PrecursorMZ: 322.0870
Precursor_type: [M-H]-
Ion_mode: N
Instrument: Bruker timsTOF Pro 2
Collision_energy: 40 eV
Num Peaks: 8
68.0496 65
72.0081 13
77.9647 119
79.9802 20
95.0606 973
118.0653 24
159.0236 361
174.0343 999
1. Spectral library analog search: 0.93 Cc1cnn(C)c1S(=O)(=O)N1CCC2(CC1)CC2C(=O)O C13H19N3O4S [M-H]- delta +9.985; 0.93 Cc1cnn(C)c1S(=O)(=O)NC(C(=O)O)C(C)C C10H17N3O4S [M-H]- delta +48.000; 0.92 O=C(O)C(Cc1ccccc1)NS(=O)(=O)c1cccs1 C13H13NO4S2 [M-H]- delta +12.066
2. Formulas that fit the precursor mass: C14H17N3O4S (+0.9 ppm), C11H18FN3O5S (-2.6 ppm), C17H13F4NO (+2.9 ppm), C10H19ClN5O3P (+8.9 ppm); 64 CHNOPSFCl formulas within 10 ppm
3. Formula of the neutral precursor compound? C14H17N3O4S
4. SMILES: Cc1cnn(C)c1S(=O)(=O)NC(Cc1ccccc1)C(=O)O
5. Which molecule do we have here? (2R)-2-(1,4-dimethyl-1H-pyrazole-5-sulfonamido)-3-phenylpropanoic acid
